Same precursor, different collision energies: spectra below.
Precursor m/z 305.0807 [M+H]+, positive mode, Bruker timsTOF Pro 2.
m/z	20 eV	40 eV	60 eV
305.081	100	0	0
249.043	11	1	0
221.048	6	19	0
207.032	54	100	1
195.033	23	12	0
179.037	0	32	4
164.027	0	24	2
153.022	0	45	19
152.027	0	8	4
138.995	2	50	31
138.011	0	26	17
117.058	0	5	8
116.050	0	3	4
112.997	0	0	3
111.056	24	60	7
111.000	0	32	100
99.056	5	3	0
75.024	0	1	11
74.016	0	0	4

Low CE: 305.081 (C14H14ClN4O2+) most intense. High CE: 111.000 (C6H4Cl+) most intense.
Question: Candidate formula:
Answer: C14H13ClN4O2
Question: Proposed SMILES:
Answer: Cc1noc(CCCc2nnc(-c3cccc(Cl)c3)o2)n1
